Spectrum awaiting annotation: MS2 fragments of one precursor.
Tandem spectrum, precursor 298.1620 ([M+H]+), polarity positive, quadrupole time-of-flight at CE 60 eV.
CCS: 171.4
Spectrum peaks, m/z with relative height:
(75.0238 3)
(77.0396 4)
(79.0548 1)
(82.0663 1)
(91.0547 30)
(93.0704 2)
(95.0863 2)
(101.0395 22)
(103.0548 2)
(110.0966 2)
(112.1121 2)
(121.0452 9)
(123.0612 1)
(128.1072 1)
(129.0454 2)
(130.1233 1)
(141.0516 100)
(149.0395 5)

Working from [M+H]+: M = 298.1620 - 1.0073 = 297.1547 Da.
Mass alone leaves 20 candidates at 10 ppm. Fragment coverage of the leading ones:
C11H19N7O3 -0.7 ppm, 96%
C11H27N3O2S2 +0.9 ppm, 58%
C16H21F2NO2 +2.3 ppm, 99%
C10H23N3O7 +3.8 ppm, 55%
C12H28NO3PS +6.6 ppm, 59%
The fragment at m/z 149.0395 argues against C11H19N7O3, since only C16H21F2NO2 gives a fit, namely C9H6FO+.
Formula C16H21F2NO2 matches the most product ion signal (+2.3 ppm, 6 rings plus double bonds).
Fragment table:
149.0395 C9H6FO+, loss of C7H16FNO
141.0516 C8H7F2+, loss of C8H15NO2
121.0452 C8H6F+, loss of C8H16FNO2
91.0547 C7H7+, loss of C9H15F2NO2; benzyl/tropylium
Give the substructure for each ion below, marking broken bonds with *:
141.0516 *Cc1cccc(C(F)F)c1
91.0547 *Cc1cccc(*)c1
Solution: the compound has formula C16H21F2NO2 and SMILES CC1CC(CO)CCN1C(=O)Cc1cccc(C(F)F)c1.
